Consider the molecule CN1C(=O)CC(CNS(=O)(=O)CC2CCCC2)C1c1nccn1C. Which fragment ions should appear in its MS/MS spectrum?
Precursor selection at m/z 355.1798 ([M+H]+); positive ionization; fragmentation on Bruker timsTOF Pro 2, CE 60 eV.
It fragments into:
mz:82.0663 int:267
mz:83.0614 int:481
mz:98.0610 int:702
mz:107.0611 int:75
mz:110.0609 int:999
mz:121.0766 int:688
mz:133.0769 int:192
mz:149.0716 int:151
